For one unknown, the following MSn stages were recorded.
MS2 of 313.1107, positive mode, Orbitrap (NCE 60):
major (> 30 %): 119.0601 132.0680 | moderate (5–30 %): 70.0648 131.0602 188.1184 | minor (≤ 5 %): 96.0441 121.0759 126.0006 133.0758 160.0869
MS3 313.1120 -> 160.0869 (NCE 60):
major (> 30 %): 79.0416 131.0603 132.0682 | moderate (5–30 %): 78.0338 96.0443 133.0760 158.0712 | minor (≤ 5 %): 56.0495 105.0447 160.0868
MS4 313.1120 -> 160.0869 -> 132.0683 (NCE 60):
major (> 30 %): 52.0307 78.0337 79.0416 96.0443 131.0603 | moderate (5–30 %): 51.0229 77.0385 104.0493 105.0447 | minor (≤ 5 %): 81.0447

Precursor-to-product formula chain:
C16H17N4OS+ -(C7H7NOS)-> C9H10N3+ -(CH2N)-> C8H8N2+
{"adduct": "[M+H]+", "formula": "C16H16N4OS", "smiles": "O=C(Nc1cccs1)N(Cc1cnc2ccccn12)C1CC1"}
